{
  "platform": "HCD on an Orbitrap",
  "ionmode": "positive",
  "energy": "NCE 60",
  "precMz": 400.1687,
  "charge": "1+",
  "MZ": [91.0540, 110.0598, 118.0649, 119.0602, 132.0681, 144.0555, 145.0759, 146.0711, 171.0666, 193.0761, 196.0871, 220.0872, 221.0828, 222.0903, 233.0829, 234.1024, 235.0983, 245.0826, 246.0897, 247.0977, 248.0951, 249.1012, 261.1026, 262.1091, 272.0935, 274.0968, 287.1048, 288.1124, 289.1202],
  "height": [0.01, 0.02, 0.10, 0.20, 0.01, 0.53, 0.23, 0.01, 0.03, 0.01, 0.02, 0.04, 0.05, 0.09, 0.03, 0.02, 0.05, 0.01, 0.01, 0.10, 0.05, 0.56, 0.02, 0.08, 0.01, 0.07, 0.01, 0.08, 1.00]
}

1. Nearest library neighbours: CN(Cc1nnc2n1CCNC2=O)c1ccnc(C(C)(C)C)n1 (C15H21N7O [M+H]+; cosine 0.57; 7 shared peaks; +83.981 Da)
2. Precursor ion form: [M+H]+
3. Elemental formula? C22H18FN7
4. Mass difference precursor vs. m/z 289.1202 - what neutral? C6H6FN
5. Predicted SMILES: N(Cc1nc(-c2ccc3ncnn3c2)c(-c2cccc(C)n2)[nH]1)c1ccccc1F
6. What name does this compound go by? vactosertib
